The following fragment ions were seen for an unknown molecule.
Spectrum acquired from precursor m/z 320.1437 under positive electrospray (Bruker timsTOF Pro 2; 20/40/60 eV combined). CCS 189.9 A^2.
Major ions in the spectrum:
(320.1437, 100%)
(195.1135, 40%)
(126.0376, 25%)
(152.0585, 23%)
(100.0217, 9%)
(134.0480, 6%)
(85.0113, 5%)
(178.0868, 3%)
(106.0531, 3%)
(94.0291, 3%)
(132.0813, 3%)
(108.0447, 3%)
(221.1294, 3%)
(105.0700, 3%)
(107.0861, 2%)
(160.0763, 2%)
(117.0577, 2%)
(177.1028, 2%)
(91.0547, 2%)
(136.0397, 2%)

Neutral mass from [M+H]+: 320.1437 - 1.0073 = 319.1364 Da.
10 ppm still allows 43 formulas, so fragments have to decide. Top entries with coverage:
C13H22FN3O3S -0.5 ppm, 95%
C16H21N3O2S +3.1 ppm, 96%
C13H25N3O2S2 -7.5 ppm, 81%
C13H17N7O3 -9.0 ppm, 72%
Fragment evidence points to C16H21N3O2S; deviation +3.1 ppm, 8 rings plus double bonds.
Sub-formulas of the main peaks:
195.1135 C10H15N2O2+, loss of C6H7NS
178.0868 C10H12NO2+, loss of C6H10N2S
152.0585 C7H8N2O2+, loss of C9H14NS
134.0480 C7H6N2O+, loss of C9H16NOS
126.0376 C6H8NS+, loss of C10H14N2O2
106.0531 C6H6N2+, loss of C10H16NO2S
100.0217 C4H6NS+, loss of C12H16N2O2
Q: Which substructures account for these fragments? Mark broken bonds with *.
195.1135 *NC(=O)c1cc(O)nc(CC(C)C)c1
178.0868 *C(=O)c1cc(O)nc(CC(C)C)c1
152.0585 *Cc1cc(C(=O)N*)cc(O)n1
126.0376 *C(C)c1cnc(C)s1
These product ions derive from Cc1ncc(C(C)NC(=O)c2cc(O)nc(CC(C)C)c2)s1, molecular formula C16H21N3O2S.
